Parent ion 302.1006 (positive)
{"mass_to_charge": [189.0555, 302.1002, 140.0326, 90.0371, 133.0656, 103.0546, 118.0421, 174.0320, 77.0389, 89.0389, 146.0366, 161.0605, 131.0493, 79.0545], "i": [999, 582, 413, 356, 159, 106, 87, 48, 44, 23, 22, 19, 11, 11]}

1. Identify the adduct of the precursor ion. [M+H]+
2. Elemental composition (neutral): C14H14F3NO3
3. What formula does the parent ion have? C14H15F3NO3+
4. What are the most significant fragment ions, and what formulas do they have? 189.0555 C11H9O3+, 140.0326 C4H5F3NO+, 103.0546 C8H7+, 77.0389 C6H5+
5. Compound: 7-methoxy-N,3-dimethyl-N-(2,2,2-trifluoroethyl)-1-benzofuran-2-carboxamide
6. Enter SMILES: FC(F)(F)CN(C)C(=O)c1oc2c(OC)cccc2c1C
7. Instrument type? Bruker timsTOF Pro 2
8. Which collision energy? stepped 20/40/60 eV
9. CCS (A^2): 160.5
